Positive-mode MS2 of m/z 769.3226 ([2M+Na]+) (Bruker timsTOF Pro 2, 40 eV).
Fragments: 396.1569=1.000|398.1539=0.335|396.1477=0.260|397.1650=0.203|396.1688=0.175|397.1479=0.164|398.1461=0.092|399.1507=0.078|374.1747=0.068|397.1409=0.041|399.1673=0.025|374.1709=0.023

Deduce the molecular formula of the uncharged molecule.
C19H24ClN5O
